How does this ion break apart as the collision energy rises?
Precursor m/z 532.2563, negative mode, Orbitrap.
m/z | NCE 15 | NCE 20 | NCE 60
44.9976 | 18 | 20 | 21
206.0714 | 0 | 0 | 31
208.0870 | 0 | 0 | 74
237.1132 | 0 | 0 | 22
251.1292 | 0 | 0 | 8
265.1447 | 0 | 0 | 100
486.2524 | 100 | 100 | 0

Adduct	[M+HCOO]-
Fragments	486.2524 C28H32N5O3-, 208.0870 C13H10N3-, 206.0714 C13H8N3-
Formula	C28H33N5O3
Name	2-[4-(diethylamino)-7-phenyl-5H-pyrrolo[3,2-d]pyrimidin-5-yl]-N-[2-(3,4-dimethoxyphenyl)ethyl]acetamide
Smiles	c1cc(OC)c(OC)cc1CCNC(=O)Cn1cc(-c2ccccc2)c2ncnc(N(CC)CC)c21
